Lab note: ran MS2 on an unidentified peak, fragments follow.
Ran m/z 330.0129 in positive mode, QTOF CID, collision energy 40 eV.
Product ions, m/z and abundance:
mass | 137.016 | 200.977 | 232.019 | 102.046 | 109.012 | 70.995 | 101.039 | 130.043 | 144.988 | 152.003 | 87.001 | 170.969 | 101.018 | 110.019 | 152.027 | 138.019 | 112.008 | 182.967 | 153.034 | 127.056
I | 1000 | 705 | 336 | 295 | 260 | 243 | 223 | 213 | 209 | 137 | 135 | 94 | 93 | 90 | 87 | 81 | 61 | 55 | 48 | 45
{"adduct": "[M+H]+", "fragments": "232.019 C9H11ClNO2S+; 200.977 C8H6ClO2S+; 137.016 C8H6Cl+; 109.012 C6H5S+; 102.046 C8H6+", "formula": "C12H12ClN3O2S2", "rdbe": "8", "smiles": "CN(Cc1csnn1)C1CS(=O)(=O)c2ccc(Cl)cc21", "name": "5-chloro-3-{methyl[(1,2,3-thiadiazol-4-yl)methyl]amino}-2,3-dihydro-1lambda6-benzothiophene-1,1-dione"}
